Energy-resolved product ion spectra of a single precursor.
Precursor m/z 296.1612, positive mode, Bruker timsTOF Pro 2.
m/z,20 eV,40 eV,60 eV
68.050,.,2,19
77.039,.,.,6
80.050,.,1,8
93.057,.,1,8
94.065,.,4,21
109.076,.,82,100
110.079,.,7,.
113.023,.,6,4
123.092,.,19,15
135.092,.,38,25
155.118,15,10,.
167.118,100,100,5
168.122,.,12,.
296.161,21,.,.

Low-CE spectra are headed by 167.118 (C9H15N2O+); high-CE spectra are headed by 109.076 (C6H9N2+).
Adduct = [M+H]+
Fragments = 167.118 C9H15N2O+, 155.118 C8H15N2O+, 135.092 C8H11N2+, 123.092 C7H11N2+, 109.076 C6H9N2+, 94.065 C6H8N+, 68.050 C4H6N+
Formula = C14H21N3O4
Smiles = COCCn1nc(C)c(CNC(=O)C2CC2C(=O)O)c1C
